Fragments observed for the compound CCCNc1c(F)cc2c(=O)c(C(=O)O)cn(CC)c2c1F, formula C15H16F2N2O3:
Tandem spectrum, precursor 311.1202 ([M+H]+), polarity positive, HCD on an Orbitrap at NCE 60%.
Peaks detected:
- > 30 %: 283.0890,265.0783,235.0315,180.0494
- 5–30 %: 311.1204,241.0420,240.0341,221.0886,209.0886,197.0886,167.0416,156.0493
